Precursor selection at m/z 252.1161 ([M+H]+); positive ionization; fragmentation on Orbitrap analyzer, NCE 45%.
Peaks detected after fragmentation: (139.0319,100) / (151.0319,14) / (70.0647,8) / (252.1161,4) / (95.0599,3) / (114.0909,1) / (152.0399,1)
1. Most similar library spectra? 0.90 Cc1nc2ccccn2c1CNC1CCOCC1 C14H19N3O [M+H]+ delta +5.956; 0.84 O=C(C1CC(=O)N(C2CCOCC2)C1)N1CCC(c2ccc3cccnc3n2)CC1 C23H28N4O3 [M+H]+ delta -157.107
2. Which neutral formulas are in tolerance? C10H19FNO3P (+0.7 ppm), C12H17N3OS (-1.6 ppm), C9H15F2N3O3 (+2.7 ppm), C14H18ClNO (+4.5 ppm); 5 CHNOPSFCl formulas within 5 ppm
3. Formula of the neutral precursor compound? C12H17N3OS
4. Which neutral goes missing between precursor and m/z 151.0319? C5H11NO
5. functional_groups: secondary amine; imidazole; thiazole
6. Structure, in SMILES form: Cc1nc2sccn2c1CNC1CCOCC1
7. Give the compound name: N-({6-methylimidazo[2,1-b][1,3]thiazol-5-yl}methyl)oxan-4-amine
